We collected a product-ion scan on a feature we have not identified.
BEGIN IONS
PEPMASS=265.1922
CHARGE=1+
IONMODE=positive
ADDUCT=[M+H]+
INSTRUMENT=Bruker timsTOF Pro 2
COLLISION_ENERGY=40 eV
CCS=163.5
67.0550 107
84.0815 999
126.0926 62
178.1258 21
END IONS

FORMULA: C15H24N2O2
SMILES: CCNC(=O)CC1CCCCN1C(=O)C1CC=CC1
